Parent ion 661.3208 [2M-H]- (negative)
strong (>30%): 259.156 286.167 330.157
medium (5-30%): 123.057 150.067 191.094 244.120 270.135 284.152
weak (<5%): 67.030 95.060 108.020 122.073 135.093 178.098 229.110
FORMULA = C16H21N5O3
FRAGMENTS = 330.157 C16H20N5O3-; 286.167 C15H20N5O-; 270.135 C14H16N5O-; 150.067 C7H8N3O-; 123.057 C6H7N2O-
SMILES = CC(C)(C(=O)O)n1cc(NC(=O)c2ccnn2C2CCCC2)cn1
INSTRUMENT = Bruker timsTOF Pro 2
COLLISION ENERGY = 60 eV
CCS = 258.0
